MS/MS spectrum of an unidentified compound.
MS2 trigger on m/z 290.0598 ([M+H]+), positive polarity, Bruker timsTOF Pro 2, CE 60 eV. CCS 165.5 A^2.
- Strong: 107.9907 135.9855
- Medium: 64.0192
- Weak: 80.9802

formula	C13H11N3O3S
smiles	N#Cc1csc(C(=O)N(C2CC2)C2CC(=O)NC2=O)c1
name	4-cyano-N-cyclopropyl-N-(2,5-dioxopyrrolidin-3-yl)thiophene-2-carboxamide
